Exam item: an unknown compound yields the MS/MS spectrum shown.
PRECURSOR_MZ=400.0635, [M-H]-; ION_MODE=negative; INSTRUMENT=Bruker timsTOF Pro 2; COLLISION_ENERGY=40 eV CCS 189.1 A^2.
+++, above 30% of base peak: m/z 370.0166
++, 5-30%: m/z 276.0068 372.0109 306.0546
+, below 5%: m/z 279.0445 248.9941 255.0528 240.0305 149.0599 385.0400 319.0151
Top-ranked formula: C17H20ClNO6S. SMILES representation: COc1cc(S(=O)(=O)Nc2cc(OC)c(Cl)cc2OC)c(OC)cc1C.
